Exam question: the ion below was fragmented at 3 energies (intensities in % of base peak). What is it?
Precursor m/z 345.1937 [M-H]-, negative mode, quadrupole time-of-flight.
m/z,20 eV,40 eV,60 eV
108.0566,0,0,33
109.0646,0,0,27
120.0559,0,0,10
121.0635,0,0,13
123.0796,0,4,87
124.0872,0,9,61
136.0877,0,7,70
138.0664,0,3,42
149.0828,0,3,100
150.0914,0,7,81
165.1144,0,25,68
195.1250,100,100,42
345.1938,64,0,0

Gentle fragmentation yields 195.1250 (C9H15N4O-) as the main ion, while stronger fragmentation makes 149.0828 (C7H9N4-) the main ion.
fragments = 195.1250 C9H15N4O-, 165.1144 C8H13N4-, 150.0914 C9H12NO-, 149.0828 C7H9N4-, 138.0664 C6H8N3O-, 136.0877 C7H10N3-, 124.0872 C6H10N3-, 123.0796 C8H11O-
formula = C18H26N4O3
smiles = Cc1cc(C(C)C(=O)N2CCOC(c3nc(C(C)C)n[nH]3)C2)c(C)o1
